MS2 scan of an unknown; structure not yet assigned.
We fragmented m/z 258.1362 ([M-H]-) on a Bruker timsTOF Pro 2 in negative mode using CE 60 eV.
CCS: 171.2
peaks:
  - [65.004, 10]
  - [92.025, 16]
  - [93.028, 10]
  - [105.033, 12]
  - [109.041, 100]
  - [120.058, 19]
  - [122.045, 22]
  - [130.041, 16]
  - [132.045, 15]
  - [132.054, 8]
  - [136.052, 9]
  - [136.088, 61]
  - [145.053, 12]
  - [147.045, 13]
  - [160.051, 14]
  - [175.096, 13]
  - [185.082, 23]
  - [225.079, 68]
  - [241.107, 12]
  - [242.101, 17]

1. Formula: C13H17N5O
2. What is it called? 6-methyl-2-({[2-(propan-2-yl)pyrimidin-4-yl]amino}methyl)-3,4-dihydropyrimidin-4-one
3. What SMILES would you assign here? Cc1cc(=O)[nH]c(CNc2ccnc(C(C)C)n2)n1
